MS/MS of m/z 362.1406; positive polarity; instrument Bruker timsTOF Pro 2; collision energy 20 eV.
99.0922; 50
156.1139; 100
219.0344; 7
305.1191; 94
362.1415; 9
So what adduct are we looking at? [M+H]+. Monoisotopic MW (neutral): 361.1321. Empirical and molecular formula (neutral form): C15H19N7O2S. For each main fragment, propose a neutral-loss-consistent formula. 305.1191 C13H17N6OS+, 219.0344 C9H7N4OS+, 156.1139 C7H14N3O+, 99.0922 C5H11N2+. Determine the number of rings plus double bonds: 10. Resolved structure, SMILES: CNC(=O)N1CCN(Cc2nnc3n(C)c(=O)c4sccc4n23)CC1.
